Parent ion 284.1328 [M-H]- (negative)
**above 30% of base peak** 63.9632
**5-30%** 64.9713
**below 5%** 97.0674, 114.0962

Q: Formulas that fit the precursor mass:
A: C14H23NO3S (+0.7 ppm), C9H24ClN5OS (+3.7 ppm), C8H24N5O2PS (+4.4 ppm), C10H22F2N3O2P (-5.9 ppm), C10H25ClN3O2P (+9.8 ppm); 21 CHNOPSFCl formulas within 10 ppm
Q: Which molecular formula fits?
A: C14H23NO3S
Q: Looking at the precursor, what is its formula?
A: C14H22NO3S-
Q: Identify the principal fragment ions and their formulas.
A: 64.9713 HO2S-, 63.9632 O2S-
Q: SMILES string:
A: Cc1ccccc1CS(=O)(=O)NC(CO)CC(C)C
Q: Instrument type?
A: Bruker timsTOF Pro 2
Q: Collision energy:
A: 60 eV
Q: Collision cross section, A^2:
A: 165.4
